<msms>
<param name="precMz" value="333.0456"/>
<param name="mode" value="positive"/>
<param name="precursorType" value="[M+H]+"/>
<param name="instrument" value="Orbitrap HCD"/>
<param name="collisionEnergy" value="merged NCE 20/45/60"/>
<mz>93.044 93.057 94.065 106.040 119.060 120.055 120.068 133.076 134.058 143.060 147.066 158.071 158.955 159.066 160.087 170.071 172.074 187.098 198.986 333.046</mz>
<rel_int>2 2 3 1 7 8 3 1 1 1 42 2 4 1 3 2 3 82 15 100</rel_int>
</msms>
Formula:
C13H13BrN6
Tentative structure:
Brc1cnn(CC2CN(c3nccn4nccc34)C2)c1
